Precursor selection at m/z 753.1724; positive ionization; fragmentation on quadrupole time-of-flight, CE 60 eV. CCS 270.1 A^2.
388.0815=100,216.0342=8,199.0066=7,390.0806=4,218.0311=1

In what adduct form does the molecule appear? [2M+Na]+
What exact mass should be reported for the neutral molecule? 365.0909
Formula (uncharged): C15H18F3NO4S
